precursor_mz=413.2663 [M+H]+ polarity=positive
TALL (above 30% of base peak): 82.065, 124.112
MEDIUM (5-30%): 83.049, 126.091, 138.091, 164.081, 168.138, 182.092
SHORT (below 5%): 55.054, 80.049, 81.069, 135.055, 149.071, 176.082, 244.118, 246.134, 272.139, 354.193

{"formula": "C22H32N6O2", "fragments": "246.134 C12H16N5O+, 168.138 C10H18NO+, 164.081 C8H10N3O+, 138.091 C8H12NO+, 126.091 C7H12NO+, 124.112 C8H14N+, 83.049 C5H7O+, 82.065 C5H8N+", "smiles": "C1CC1c1noc(-c2nn(C)c3c2CN(C(=O)CC2CCN(C(C)C)CC2)CC3)n1", "instrument": "Orbitrap ID-X", "collision_energy": "NCE 60"}
